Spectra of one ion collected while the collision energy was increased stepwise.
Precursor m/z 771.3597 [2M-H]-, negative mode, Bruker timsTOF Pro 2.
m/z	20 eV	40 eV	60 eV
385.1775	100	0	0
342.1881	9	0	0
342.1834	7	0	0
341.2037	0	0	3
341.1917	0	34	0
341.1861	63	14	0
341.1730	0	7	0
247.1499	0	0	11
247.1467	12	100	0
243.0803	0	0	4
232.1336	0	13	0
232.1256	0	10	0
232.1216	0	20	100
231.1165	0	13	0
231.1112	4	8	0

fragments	385.1775 C21H25N2O5-; 341.1861 C20H25N2O3-; 247.1467 C14H19N2O2-; 232.1336 C14H18NO2-
formula	C21H26N2O5
name	1-[(3-cyclohexaneamido-4-methoxyphenyl)carbamoyl]cyclopent-3-ene-1-carboxylic acid
smiles	COc1ccc(NC(=O)C2(C(=O)O)CC=CC2)cc1NC(=O)C1CCCCC1
